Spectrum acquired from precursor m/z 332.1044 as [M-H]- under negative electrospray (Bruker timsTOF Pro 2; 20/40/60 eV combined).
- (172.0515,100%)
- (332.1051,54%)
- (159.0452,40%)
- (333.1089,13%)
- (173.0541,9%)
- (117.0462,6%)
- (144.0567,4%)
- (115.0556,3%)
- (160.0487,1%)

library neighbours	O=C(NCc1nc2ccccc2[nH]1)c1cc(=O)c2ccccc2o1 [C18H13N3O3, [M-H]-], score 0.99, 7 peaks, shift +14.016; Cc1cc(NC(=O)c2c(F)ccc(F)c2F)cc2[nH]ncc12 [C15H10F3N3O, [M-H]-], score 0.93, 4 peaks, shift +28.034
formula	C19H15N3O3
precursor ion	C19H14N3O3-
fragments	172.0515 C9H6N3O-; 159.0452 C10H7O2-; 144.0567 C8H6N3-; 117.0462 C7H5N2-
smiles	C(=O)(NCc1nc2ccccc2[nH]1)c1cc(=O)c2cc(C)ccc2o1
